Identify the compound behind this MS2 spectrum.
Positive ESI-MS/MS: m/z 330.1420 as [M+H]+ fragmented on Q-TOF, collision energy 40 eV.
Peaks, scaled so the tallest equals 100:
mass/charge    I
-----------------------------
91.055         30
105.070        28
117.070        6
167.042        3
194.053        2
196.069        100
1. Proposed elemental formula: C18H17F2N3O
2. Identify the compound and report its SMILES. n1cnc2cc(F)c(F)cc2c1N(C)C(CCO)c1ccccc1
